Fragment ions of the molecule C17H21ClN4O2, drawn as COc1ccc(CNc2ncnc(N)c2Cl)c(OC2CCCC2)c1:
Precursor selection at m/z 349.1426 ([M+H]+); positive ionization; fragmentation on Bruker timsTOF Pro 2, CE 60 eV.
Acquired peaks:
Big peaks [> 30 %]: m/z 137.060, 109.065
Mid-size peaks [5–30 %]: m/z 94.042, 81.071, 79.055, 77.039
Ion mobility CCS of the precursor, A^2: 188.1
